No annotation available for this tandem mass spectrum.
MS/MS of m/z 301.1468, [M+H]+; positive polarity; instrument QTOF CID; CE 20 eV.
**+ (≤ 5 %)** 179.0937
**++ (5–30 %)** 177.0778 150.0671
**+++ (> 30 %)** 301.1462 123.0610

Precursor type [M+H]+; M(neutral) = 301.1468 - 1.0073 = 300.1395 Da.
Accurate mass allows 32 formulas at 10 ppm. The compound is C16H17FN4O (+2.9 ppm, 10 rings plus double bonds).
Assigned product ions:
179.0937 C8H11N4O+, loss of C8H7F
177.0778 C8H9N4O+, loss of C8H9F
150.0671 C7H8N3O+, loss of C9H10FN
123.0610 C8H8F+, loss of C8H10N4O
Cleaved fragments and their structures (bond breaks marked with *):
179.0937 *NCCc1nnc(-c2ccco2)[nH]1
177.0778 *NCCc1nnc(-c2ccco2)[nH]1
150.0671 *Cc1nnc(-c2ccco2)[nH]1
123.0610 *Cc1cc(F)ccc1C
Identity: [(5-fluoro-2-methylphenyl)methyl]({2-[5-(furan-2-yl)-4H-1,2,4-triazol-3-yl]ethyl})amine, C16H17FN4O, structure Cc1ccc(F)cc1CNCCc1nnc(-c2ccco2)[nH]1.
